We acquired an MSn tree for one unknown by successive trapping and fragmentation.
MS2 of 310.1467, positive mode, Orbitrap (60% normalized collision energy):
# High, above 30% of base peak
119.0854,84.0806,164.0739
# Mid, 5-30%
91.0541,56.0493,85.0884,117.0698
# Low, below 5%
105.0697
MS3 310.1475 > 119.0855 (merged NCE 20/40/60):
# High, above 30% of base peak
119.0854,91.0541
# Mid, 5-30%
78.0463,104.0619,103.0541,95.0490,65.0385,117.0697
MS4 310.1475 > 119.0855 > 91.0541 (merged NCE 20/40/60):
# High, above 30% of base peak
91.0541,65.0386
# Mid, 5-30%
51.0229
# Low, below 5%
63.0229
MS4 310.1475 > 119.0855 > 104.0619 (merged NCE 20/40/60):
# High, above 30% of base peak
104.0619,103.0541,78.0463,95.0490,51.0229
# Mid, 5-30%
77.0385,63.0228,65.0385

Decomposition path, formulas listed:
C16H24NO3S+ -(C7H13NO3S)-> C9H11+ -(C2H4)-> C7H7+
C16H24NO3S+ -(C7H13NO3S)-> C9H11+ -(CH3)-> C8H8+
Q: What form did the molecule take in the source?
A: [M+H]+
Q: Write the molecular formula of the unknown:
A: C16H23NO3S
Q: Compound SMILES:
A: CCc1cccc(CC(=O)N2CCC(CS(C)(=O)=O)C2)c1
